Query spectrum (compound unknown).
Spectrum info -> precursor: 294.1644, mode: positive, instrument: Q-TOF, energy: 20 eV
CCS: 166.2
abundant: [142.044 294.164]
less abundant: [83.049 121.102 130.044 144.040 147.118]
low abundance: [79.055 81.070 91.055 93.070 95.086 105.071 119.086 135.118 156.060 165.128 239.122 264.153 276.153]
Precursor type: [M+H]+. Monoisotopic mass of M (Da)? 293.1562. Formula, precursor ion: C15H24N3OS+. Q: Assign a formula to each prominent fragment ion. 147.118 C11H15+; 142.044 C5H8N3S+; 130.044 C4H8N3S+; 121.102 C9H13+; 83.049 C5H7O+. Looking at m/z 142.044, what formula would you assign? C5H8N3S+. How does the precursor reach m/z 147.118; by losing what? C4H9N3OS. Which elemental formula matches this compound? C15H23N3OS. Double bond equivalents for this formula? 6. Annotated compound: 2-(3-ethyl-1,2,4-thiadiazol-5-yl)-1-(oxan-4-yl)-2-azaspiro[3.3]heptane. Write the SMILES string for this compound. CCc1nsc(N2CC3(CCC3)C2C2CCOCC2)n1.
